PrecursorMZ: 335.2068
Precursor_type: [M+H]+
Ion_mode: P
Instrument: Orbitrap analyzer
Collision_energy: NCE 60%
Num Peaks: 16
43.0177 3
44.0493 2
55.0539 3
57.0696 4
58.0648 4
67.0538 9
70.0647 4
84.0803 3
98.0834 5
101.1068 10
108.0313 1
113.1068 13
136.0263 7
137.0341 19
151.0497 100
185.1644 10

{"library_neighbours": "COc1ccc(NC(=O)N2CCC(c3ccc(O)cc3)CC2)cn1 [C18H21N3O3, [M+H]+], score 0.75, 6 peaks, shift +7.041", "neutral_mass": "334.2005", "formula": "C17H26N4O3", "smiles": "COc1cc(NC(=O)N2CCN(C3CCOCC3)CC2C)ccn1"}
